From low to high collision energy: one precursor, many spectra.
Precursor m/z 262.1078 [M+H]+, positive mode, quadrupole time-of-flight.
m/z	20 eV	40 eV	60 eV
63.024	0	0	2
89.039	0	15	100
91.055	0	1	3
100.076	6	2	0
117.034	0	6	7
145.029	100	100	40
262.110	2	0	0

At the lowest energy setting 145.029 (C9H5O2+) is the base peak; at the highest, 89.039 (C7H5+) is.
What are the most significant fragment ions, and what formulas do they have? 145.029 C9H5O2+; 89.039 C7H5+
Identify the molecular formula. C14H15NO4
Structure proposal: CC(CCC(=O)O)NC(=O)c1coc2ccccc12
